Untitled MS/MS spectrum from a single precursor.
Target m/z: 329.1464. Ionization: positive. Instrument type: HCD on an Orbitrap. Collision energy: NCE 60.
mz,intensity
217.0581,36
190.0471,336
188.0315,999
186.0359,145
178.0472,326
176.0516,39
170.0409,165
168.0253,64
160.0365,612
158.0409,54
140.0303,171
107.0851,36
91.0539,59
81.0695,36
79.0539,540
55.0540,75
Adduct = [M+H]+
Neutral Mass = 328.1399
Precursor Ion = C16H20F3N2O2+
Fragments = 190.0471 C8H7F3NO+; 188.0315 C8H5F3NO+; 160.0365 C7H5F3N+; 140.0303 C7H4F2N+; 79.0539 C6H7+
Formula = C16H19F3N2O2
Rdbe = 7
Groups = amide, alcohol, pyridine, pyrrolidine, trifluoromethyl
Smiles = Cc1nc(C(F)(F)F)ccc1C(=O)N1CCC(O)C12CCCC2
